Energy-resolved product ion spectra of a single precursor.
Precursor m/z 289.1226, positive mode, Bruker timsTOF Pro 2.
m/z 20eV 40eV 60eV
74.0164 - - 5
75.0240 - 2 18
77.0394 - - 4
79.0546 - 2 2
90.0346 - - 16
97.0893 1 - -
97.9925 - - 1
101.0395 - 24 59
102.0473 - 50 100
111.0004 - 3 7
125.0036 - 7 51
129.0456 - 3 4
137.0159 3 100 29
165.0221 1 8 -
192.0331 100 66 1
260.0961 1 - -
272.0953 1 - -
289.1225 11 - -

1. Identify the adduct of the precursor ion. [M+H]+
2. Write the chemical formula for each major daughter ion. 192.0331 C9H7ClN3+, 75.0240 C6H3+
3. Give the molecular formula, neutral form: C15H17ClN4
4. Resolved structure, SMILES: Clc1ccc(-n2ncc(CNC3CC4(CC4)C3)n2)cc1
5. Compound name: N-{[2-(4-chlorophenyl)-2H-1,2,3-triazol-4-yl]methyl}spiro[2.3]hexan-5-amine
